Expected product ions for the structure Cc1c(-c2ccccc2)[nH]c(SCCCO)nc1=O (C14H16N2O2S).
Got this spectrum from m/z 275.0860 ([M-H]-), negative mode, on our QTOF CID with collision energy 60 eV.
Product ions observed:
185.067 = 14, 183.060 = 15 <C8H11N2OS->,
183.055 = 100 <C11H7N2O->, 142.065 = 13,
140.054 = 6, 140.050 = 38
CCS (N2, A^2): 167.2
